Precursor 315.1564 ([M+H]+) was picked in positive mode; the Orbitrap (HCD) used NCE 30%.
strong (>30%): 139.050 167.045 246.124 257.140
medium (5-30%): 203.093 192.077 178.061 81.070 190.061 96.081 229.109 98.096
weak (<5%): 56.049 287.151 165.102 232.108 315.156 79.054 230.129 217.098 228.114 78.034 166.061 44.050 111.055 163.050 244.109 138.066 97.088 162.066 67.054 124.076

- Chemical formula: C15H18N6O2
- Please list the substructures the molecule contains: amide, pyridine, piperidine
- Assigned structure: NC(=O)c1ccc(C(=O)N2CCCC(Cn3ccnn3)C2)nc1
